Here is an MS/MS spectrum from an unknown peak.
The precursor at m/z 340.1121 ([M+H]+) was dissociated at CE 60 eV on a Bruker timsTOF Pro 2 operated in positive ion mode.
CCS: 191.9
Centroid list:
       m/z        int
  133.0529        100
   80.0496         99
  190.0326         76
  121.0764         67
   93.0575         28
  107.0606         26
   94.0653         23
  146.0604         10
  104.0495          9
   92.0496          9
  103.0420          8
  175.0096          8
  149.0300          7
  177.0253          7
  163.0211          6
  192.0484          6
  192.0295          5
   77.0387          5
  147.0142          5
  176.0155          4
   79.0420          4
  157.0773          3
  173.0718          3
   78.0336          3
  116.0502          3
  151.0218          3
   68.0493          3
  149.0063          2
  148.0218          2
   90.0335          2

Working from [M+H]+: M = 340.1121 - 1.0073 = 339.1048 Da.
10 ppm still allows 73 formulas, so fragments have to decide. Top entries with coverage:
C9H19FN7O2PS +1.7 ppm, 99%
C18H17N3O2S +2.0 ppm, 97%
C10H13N9O5 +2.5 ppm, 98%
Fragments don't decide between C18H17N3O2S and C9H19FN7O2PS here. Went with C18H17N3O2S (+2.0 ppm, RDBE 12).
Working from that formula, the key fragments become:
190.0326 C10H8NOS+, loss of C8H10N2O
133.0529 C8H7NO+, loss of C10H11N2OS
121.0764 C7H9N2+, loss of C11H9NO2S
107.0606 C6H7N2+, loss of C12H11NO2S
94.0653 C6H8N+, loss of C12H10N2O2S
93.0575 C6H7N+, loss of C12H11N2O2S
80.0496 C5H6N+, loss of C13H12N2O2S
Interpreted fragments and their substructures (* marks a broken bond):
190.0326 *c1cnc(-c2ccc(OC)cc2)s1
121.0764 *N(C)Cc1ccncc1
107.0606 *N(*)Cc1ccncc1
94.0653 *Cc1ccncc1
Hence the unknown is COc1ccc(-c2ncc(C(=O)N(C)Cc3ccncc3)s2)cc1, corresponding to C18H17N3O2S.
